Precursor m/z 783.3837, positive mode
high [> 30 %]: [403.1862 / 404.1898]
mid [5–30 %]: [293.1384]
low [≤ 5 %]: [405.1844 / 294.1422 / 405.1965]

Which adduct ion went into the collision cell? [2M+Na]+. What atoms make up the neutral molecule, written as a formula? C20H24N6O2. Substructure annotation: amide, tertiary amine, benzene ring, piperazine, pyrazole. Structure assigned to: 1-[3-(3-cyclopropyl-1,2,4-oxadiazol-5-yl)-4-methylpiperazin-1-yl]-2-(1-methyl-1H-indazol-3-yl)ethan-1-one. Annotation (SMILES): CN1CCN(C(=O)Cc2nn(C)c3ccccc23)CC1c1nc(C2CC2)no1. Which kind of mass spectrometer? Bruker timsTOF Pro 2. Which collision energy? 40 eV. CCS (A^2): 268.9.
